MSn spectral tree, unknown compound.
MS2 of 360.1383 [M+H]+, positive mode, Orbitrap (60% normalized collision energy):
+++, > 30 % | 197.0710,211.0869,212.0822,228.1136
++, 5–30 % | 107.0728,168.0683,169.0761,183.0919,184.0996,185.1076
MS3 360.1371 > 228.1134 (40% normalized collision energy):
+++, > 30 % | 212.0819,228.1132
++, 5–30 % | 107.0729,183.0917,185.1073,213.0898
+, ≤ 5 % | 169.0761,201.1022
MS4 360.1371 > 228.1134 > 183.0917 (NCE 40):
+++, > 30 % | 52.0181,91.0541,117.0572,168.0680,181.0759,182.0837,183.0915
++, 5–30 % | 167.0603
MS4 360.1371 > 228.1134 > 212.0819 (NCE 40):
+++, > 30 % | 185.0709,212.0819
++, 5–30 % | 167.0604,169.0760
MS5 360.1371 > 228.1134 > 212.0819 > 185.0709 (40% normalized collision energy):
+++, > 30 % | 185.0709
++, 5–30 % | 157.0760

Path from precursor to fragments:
C18H22N3O3S+ -(C5H8O2S)-> C13H14N3O+ -(CH3NO)-> C12H11N2+
C18H22N3O3S+ -(C5H8O2S)-> C13H14N3O+ -(CH4)-> C12H10N3O+ -(CHN)-> C11H9N2O+
Chemical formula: C18H21N3O3S
What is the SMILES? CN(c1ccccc1)c1ccc(C(=O)NC2CCS(=O)(=O)CC2)cn1
